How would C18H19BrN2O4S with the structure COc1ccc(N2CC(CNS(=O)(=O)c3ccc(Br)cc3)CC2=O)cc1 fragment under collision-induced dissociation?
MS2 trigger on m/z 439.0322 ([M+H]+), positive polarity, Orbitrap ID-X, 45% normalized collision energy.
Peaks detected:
High [above 30% of base peak]:
136.0761 137.0840
Mid [5-30%]:
84.0445 220.1218 122.0604 218.9119 123.0681 182.9560 204.1030
Low [below 5%]:
190.0871 203.0949 205.1060 287.9731 439.0347 202.0871 55.0543
